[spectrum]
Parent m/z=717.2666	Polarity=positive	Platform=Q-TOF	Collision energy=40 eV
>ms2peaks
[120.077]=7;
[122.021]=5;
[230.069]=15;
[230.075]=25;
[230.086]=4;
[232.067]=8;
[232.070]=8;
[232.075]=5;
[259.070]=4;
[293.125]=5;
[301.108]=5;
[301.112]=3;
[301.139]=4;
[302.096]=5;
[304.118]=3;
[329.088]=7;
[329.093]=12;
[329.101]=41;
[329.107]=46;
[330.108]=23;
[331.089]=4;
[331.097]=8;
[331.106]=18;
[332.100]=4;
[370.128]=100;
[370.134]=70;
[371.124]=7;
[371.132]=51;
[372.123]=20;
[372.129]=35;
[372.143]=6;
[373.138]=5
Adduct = [2M+Na]+
Formula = C18H22ClN3O2
Groups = urea; benzene ring; aryl chloride
Smiles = Cc1noc(C)c1NC(=O)N1CCCCCC1c1ccc(Cl)cc1
